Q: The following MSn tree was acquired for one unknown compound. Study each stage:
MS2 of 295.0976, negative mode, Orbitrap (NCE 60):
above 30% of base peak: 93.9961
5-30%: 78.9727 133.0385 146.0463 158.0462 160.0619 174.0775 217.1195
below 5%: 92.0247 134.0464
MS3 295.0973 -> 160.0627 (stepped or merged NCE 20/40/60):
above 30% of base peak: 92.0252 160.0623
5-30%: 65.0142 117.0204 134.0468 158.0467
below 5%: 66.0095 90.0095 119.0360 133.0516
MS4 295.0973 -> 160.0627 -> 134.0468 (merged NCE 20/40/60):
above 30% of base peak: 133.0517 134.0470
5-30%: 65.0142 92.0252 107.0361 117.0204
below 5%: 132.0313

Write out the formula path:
C11H15N6O2S- -(C4H9NO2S)-> C7H6N5- -(C2H2)-> C5H4N5-
Question: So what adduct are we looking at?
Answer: [M-H]-
Question: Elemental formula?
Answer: C11H16N6O2S
Question: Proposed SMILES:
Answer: CC1CN(c2ncnc3nc[nH]c23)CCN1S(C)(=O)=O
Question: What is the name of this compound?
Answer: 6-[(3S)-4-methanesulfonyl-3-methylpiperazin-1-yl]-7H-purine
